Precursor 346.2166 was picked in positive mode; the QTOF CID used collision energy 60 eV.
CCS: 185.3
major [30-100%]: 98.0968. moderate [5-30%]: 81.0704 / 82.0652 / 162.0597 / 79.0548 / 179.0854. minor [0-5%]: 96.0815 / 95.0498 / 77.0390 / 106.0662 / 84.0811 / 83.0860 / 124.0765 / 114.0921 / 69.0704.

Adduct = [M+H]+
Neutral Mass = 345.2086
Precursor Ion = C16H32N3O3S+
Fragments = 98.0968 C6H12N+, 82.0652 C5H8N+, 81.0704 C6H9+
Diagnostic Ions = 84.0811 = tetrahydropyridinium (piperidine type)
Formula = C16H31N3O3S
Rdbe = 3
Groups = sulfonamide; urea; piperidine
Smiles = CC1(C)CCC(CNC(=O)N2CCC(CS(N)(=O)=O)CC2)CC1
